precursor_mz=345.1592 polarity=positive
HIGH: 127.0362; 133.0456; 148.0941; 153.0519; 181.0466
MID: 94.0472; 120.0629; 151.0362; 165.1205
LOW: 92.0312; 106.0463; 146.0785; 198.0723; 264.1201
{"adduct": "[M+H]+", "neutral_mass": "344.1512", "formula": "C17H20F4N2O", "smiles": "O=C(NC1CCN(CC(F)F)CC1)C1CC1c1c(F)cccc1F", "name": "N-[1-(2,2-difluoroethyl)piperidin-4-yl]-2-(2,6-difluorophenyl)cyclopropane-1-carboxamide", "instrument": "Bruker timsTOF Pro 2", "collision_energy": "40 eV", "ccs": "178.3"}
